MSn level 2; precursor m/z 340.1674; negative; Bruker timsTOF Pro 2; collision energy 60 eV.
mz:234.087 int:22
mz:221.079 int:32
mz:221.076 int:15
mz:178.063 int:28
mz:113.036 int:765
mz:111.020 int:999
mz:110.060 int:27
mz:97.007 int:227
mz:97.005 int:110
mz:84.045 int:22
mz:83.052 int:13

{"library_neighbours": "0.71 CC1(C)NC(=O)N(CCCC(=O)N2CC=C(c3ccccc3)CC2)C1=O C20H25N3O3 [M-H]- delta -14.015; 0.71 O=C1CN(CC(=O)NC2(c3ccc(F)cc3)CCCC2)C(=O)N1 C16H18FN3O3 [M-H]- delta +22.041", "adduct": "[M-H]-", "formula": "C19H23N3O3", "groups": "imide, urea, benzene ring", "smiles": "Cc1noc(C)c1CCN1C(=O)NC(C)(CCc2ccccc2)C1=O", "name": "3-[2-(3,5-dimethyl-1,2-oxazol-4-yl)ethyl]-5-methyl-5-(2-phenylethyl)imidazolidine-2,4-dione"}
